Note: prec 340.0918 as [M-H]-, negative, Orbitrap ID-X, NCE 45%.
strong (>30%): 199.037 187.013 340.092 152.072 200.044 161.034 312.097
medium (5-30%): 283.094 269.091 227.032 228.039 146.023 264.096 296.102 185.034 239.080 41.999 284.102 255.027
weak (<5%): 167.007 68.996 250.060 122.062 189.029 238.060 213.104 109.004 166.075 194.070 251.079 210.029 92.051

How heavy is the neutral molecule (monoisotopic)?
341.0987
Ion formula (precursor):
C15H13F3N3O3-
Give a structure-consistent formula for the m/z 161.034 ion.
C6H4F3N2-
Chemical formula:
C15H14F3N3O3
Please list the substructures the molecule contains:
amide, pyridine, trifluoromethyl
SMILES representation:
O=C(Nc1ccc(C(F)(F)F)nc1)c1coc(C2CCOCC2)n1
